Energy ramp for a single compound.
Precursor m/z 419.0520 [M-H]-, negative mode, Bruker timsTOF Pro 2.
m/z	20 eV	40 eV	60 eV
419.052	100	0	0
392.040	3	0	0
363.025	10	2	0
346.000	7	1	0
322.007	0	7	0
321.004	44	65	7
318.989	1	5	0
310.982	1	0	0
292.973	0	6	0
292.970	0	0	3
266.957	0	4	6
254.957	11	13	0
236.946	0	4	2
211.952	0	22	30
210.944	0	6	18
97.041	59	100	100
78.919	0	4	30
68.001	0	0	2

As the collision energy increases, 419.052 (C18H17BrFN4O2-) gives way to 97.041 (C4H5N2O-) as the dominant ion.
1. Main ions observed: 321.004 C14H11BrFN2O-, 254.957 C9H5BrFN2O-, 211.952 C8H4BrFN-, 210.944 C8H3BrFN-, 97.041 C4H5N2O-, 78.919 Br-
2. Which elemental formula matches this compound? C18H18BrFN4O2
3. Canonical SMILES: CCc1nc(C2CCCCN2C(=O)c2cc3c(F)cc(Br)cc3[nH]2)no1
